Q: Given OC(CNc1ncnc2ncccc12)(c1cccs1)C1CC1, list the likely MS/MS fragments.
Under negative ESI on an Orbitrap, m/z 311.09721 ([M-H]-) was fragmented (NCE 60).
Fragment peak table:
abundant [>30%]:
82.99553 [C4H3S-], 145.05128 [C7H5N4-]
less abundant [5-30%]:
103.02961, 118.04057, 130.04039 [C7H4N3-], 132.05606 [C7H6N3-], 144.05614 [C8H6N3-], 148.05098, 157.05125 [C8H5N4-], 158.05916 [C8H6N4-], 159.06685 [C8H7N4-], 171.06702 [C9H7N4-], 172.08731, 200.08217 [C11H10N3O-], 209.08256 [C12H9N4-], 227.09307 [C12H11N4O-]
